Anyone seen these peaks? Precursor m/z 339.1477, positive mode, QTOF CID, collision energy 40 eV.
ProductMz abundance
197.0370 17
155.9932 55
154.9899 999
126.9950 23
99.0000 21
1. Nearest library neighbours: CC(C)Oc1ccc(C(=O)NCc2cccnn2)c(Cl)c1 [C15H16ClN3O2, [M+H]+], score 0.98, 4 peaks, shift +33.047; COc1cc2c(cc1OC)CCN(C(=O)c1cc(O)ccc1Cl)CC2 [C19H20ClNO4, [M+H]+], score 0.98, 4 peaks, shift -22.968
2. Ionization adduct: [M+H]+
3. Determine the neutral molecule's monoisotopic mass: 338.1397
4. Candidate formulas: C17H23ClN2O3 (+2.1 ppm), C15H20ClFN6 (-5.3 ppm), C15H22ClF3N2O (+9.3 ppm); 55 CHNOPSFCl formulas within 10 ppm
5. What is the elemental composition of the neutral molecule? C17H23ClN2O3
6. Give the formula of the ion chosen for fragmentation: C17H24ClN2O3+
7. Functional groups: amide, benzene ring, pyrrolidine, aryl chloride
8. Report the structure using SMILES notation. CNC(=O)C1(C)CCN(C(=O)c2ccc(OC(C)C)cc2Cl)C1
